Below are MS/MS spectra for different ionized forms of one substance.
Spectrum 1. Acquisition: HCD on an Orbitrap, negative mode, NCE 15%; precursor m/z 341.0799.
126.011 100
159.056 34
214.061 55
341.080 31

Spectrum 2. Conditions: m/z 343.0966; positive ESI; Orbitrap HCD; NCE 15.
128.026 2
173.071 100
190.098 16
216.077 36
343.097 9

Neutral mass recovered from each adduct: 342.0872 from 341.0799 as [M-H]-; 342.0893 from 343.0966 as [M+H]+.
FORMULA	C17H15ClN4O2
FRAGMENTS	from the [M+H]+ precursor, 216.077 C11H10N3O2+, 190.098 C10H12N3O+, 173.071 C10H9N2O+
SMILES	Cn1nc(CNC(=O)Nc2ccccc2Cl)c2ccccc2c1=O
